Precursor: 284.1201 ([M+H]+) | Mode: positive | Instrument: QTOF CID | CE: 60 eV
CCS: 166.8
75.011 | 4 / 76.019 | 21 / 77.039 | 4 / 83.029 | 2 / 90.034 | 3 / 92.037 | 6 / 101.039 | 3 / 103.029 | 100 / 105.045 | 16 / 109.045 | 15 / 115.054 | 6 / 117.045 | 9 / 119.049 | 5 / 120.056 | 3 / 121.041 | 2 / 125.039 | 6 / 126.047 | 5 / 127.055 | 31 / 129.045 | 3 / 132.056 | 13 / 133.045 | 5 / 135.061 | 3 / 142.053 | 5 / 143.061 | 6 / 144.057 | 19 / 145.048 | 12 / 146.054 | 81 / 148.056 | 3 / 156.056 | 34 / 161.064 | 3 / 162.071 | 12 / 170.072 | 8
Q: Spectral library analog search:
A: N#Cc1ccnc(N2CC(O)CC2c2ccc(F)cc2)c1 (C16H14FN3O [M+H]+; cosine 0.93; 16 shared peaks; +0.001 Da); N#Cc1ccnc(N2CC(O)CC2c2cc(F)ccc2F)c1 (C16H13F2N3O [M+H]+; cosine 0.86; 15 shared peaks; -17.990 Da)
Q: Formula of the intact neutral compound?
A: C16H14FN3O
Q: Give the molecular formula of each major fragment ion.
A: 156.056 C9H6N3+; 146.054 C10H7F+; 103.029 C6H3N2+
Q: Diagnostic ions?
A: 109.045 = fluorobenzyl
Q: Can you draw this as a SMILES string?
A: N#Cc1ccc(N2CC(O)CC2c2ccc(F)cc2)nc1
